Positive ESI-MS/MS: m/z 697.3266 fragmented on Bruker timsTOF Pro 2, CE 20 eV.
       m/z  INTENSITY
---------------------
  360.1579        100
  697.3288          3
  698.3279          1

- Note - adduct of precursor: [2M+Na]+
- What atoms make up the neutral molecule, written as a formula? C21H23NO3
- State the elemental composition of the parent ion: C42H46N2NaO6+
- Main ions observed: 360.1579 C21H23NNaO3+
